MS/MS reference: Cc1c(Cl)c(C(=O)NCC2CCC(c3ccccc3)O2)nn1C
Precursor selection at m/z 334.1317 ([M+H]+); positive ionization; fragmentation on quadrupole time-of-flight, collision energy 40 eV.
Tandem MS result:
157.017   999 <C6H6ClN2O+>
128.063   306 <C10H8+>
143.086   183 <C11H11+>
117.071   151 <C9H9+>
115.055   74 <C9H7+>
127.055   42 <C10H7+>
91.055   21 <C7H7+>
Collision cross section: 177.1
